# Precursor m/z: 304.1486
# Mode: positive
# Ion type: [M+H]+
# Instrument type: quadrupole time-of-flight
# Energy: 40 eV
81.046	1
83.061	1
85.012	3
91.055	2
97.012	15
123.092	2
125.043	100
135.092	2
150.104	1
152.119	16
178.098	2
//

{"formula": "C16H21N3OS", "smiles": "s1cccc1C(C)(C)C(=O)N1CCCC(c2ccn[nH]2)C1"}
